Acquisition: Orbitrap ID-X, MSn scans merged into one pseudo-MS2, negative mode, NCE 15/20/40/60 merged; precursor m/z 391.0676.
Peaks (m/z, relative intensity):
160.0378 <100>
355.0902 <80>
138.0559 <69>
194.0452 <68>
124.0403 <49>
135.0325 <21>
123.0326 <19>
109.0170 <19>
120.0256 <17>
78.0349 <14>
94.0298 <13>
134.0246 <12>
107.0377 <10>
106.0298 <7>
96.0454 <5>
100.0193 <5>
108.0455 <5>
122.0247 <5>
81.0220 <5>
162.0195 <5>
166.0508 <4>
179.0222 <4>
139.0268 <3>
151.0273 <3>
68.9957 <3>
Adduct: [M+Cl]-
Neutral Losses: ClH (hydrogen chloride) to 355.0902
Formula: C16H15F3N2O4
Groups: amide; alcohol; methoxy; benzene ring; pyridine; trifluoromethyl
Smiles: COc1cn(CC(=O)Nc2cccc(C(F)(F)F)c2)c(CO)cc1=O
